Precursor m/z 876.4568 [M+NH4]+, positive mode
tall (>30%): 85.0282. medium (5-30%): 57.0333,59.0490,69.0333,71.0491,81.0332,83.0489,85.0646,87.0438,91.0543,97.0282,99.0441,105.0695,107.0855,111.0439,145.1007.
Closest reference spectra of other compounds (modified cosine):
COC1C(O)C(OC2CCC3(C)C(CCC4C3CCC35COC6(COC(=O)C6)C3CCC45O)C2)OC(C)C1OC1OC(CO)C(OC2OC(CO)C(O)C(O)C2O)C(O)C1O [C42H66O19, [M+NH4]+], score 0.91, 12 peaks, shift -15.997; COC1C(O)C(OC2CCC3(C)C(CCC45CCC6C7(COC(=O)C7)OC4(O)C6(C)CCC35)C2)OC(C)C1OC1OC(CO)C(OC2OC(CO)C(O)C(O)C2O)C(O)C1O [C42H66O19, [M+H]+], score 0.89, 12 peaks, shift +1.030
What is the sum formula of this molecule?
C42H66O18
Major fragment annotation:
97.0282 C5H5O2+; 85.0282 C4H5O2+; 83.0489 C5H7O+
Biosynthetic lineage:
Terpenoids / Steroids / Cardenolides
Predicted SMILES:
COC1C(O)C(OC2CCC3(C)C(CCC4C3CCC3(C)C(C5=CC(=O)OC5)CCC43O)C2)OC(C)C1OC1OC(COC2OC(CO)C(O)C(O)C2O)C(O)C(O)C1O
Proper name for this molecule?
Thevetin B
Instrument:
Orbitrap ID-X
Which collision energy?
60% (normalized)
